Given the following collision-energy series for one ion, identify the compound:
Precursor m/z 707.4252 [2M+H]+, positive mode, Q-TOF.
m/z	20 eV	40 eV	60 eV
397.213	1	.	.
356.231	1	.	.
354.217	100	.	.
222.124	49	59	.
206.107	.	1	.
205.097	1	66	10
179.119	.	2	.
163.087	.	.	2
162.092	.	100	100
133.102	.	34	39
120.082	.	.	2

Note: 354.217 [C21H28N3O2+] is the top peak at low CE, replaced by 162.092 [C10H12NO+] once the energy is high.
Write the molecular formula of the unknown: C21H27N3O2
Assigned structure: CC(=O)Nc1cccc(C(C)NC(=O)NC(C)c2cc(C)ccc2C)c1
